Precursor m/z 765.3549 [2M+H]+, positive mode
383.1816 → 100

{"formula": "C17H21F3N6O", "instrument": "Bruker timsTOF Pro 2", "collision_energy": "20 eV", "ccs": "290.8"}
